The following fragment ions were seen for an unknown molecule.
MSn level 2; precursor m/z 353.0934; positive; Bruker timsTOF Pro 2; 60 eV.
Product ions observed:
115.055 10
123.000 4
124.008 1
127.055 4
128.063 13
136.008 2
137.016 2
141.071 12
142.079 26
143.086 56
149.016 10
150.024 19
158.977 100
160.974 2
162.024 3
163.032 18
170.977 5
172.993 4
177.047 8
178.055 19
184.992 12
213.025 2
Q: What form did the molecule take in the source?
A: [M+H]+
Q: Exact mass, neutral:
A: 352.0858
Q: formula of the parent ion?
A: C16H19Cl2N4O+
Q: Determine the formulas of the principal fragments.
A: 178.055 C11H11Cl+; 163.032 C10H8Cl+; 158.977 C7H5Cl2+; 150.024 C9H7Cl+; 143.086 C11H11+; 142.079 C11H10+; 141.071 C11H9+; 128.063 C10H8+
Q: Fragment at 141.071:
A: C11H9+
Q: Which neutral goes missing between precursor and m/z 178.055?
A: C5H8ClN4O
Q: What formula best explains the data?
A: C16H18Cl2N4O
Q: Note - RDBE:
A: 9
Q: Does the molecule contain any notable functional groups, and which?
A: amide; benzene ring; piperidine; aryl chloride
Q: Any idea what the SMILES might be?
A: c1(C2CCN(C(=O)CCn3ccnn3)CC2)c(Cl)cccc1Cl
Q: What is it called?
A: 1-[4-(2,6-dichlorophenyl)piperidin-1-yl]-3-(1H-1,2,3-triazol-1-yl)propan-1-one
